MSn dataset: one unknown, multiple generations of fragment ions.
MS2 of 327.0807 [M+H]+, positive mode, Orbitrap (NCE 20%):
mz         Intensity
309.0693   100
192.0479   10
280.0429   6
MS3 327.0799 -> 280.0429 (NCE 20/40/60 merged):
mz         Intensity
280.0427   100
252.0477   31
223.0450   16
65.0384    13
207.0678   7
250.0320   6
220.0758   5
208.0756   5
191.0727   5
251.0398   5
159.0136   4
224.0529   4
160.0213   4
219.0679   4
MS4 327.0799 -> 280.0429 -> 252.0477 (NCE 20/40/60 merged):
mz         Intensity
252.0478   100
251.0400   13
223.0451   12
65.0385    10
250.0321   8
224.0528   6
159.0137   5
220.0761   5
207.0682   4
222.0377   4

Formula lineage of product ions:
C17H15N2O3S+ -(CH5NO)-> C16H10NO2S+ -(CO)-> C15H10NOS+
Formula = C17H14N2O3S
Smiles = OC(CNc1nc2ccccc2o1)c1ccc(-c2ccco2)s1
